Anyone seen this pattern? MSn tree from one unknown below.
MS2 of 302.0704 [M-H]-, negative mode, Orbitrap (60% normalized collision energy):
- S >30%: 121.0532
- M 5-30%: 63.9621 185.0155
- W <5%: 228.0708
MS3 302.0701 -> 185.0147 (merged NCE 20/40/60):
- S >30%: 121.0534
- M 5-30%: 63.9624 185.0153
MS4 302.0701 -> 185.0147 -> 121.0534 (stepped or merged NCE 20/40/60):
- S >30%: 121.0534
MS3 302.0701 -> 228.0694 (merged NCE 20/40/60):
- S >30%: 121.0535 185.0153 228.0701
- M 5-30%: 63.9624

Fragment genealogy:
C12H16NO6S- -(C5H9O3)-> C7H7NO3S-
C12H16NO6S- -(C2H2O3)-> C10H14NO3S-
- Which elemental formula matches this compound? C12H17NO6S
- In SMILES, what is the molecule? c1cc(S(=O)(=O)NOCC(=O)O)cc(C)c1OC(C)C
